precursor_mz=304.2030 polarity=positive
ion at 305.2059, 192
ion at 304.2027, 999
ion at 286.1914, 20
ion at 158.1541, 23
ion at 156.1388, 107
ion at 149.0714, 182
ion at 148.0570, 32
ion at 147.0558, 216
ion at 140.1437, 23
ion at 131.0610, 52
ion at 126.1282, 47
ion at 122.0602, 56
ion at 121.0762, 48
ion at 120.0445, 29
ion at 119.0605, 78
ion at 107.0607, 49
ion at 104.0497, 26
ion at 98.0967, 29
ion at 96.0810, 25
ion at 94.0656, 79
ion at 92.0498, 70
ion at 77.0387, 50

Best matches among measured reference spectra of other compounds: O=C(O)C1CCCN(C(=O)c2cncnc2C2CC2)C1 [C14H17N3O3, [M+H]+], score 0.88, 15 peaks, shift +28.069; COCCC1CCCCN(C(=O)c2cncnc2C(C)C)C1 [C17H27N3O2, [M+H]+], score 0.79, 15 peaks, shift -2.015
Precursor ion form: [M+H]+
Candidate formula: C17H25N3O2
What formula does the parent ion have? C17H26N3O2+
Assigned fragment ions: 156.1388 C9H18NO+; 149.0714 C8H9N2O+; 147.0558 C8H7N2O+; 131.0610 C8H7N2+; 122.0602 C7H8NO+; 119.0605 C7H7N2+; 94.0656 C6H8N+; 92.0498 C6H6N+
DBE: 7
Assigned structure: CC(C)C1(CO)CCCN(C(=O)c2cncnc2C2CC2)C1
MS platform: Bruker timsTOF Pro 2
Energy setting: 20/40/60 eV combined
CCS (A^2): 174.0
